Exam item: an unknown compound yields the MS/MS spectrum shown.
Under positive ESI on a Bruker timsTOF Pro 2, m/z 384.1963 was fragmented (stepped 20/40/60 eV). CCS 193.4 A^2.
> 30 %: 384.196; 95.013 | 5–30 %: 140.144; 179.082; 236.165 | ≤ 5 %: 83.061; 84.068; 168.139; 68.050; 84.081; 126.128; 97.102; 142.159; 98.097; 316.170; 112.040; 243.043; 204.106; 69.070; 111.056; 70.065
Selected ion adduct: [M+H]+. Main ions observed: 179.082 C9H11N2O2+, 140.144 C9H18N+, 95.013 C5H3O2+, 84.081 C5H10N+, 84.068 C4H8N2+, 83.061 C4H7N2+, 68.050 C4H6N+. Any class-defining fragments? 84.081 = tetrahydropyridinium (piperidine type). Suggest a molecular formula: C18H29N3O4S. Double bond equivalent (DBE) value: 6. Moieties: amide, sulfonamide, piperidine, piperazine, furan. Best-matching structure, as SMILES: CC(C)(C)C1CCN(S(=O)(=O)N2CCN(C(=O)c3ccco3)CC2)CC1.
